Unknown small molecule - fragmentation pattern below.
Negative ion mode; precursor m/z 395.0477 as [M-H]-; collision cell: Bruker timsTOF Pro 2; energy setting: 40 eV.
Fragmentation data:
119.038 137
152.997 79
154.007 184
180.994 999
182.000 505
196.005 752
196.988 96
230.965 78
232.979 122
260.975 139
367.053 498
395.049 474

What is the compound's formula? C17H17ClN2O5S. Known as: 6-chloro-N-{[5-(2-methylcyclopropyl)furan-2-yl]methyl}-3-oxo-3,4-dihydro-2H-1,4-benzoxazine-7-sulfonamide. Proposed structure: CC1CC1c1ccc(CNS(=O)(=O)c2cc3c(cc2Cl)NC(=O)CO3)o1.
